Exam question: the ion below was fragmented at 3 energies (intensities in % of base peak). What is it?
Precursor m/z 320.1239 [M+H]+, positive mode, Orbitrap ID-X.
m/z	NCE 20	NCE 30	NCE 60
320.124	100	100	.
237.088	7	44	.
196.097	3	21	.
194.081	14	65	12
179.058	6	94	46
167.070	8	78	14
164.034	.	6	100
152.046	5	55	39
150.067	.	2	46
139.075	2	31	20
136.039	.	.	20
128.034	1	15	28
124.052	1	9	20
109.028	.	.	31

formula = C15H17N3O5
smiles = COc1cc(OC)c(OC)cc1C=NNC(=O)c1cc(C)on1
name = 5-methyl-N'-(2,4,5-trimethoxybenzylidene)-3-isoxazolecarbohydrazide
